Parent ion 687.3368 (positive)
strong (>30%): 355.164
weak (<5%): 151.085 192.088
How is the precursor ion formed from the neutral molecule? [2M+Na]+
Identify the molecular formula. C18H24N2O4
Compound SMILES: CC1(C)Cc2cccc(OCC(=O)NC3CCCCNC3=O)c2O1
Instrument: Bruker timsTOF Pro 2
Energy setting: 20/40/60 eV combined
Collision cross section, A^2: 246.7
